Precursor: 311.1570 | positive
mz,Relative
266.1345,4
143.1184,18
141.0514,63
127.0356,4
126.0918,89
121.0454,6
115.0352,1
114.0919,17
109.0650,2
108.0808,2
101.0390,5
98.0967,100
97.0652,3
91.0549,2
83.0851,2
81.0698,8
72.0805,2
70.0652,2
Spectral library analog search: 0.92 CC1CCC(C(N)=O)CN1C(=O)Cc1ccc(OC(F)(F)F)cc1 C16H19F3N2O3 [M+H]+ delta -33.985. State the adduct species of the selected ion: [M+H]+. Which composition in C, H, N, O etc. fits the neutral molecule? C16H20F2N2O2. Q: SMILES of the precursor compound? CC1CCC(C(N)=O)CN1C(=O)CCc1cccc(F)c1F. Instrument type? Bruker timsTOF Pro 2. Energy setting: 40 eV. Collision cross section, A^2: 162.8.
